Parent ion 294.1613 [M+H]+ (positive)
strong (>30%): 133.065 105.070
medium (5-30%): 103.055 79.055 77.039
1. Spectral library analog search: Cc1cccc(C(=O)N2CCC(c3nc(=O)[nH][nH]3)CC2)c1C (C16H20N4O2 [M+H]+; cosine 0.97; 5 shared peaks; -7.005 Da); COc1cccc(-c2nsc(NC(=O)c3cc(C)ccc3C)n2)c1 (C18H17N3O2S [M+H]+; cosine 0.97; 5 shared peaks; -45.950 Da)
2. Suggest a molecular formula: C18H19N3O
3. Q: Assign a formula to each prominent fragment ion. 133.065 C9H9O+, 105.070 C8H9+, 103.055 C8H7+
4. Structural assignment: Cc1ccc(C(=O)N(CCC#N)Cc2ccccn2)c(C)c1
5. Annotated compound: N-(2-cyanoethyl)-2,4-dimethyl-N-[(pyridin-2-yl)methyl]benzamide
6. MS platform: Bruker timsTOF Pro 2
7. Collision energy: 40 eV
8. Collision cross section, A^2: 168.7
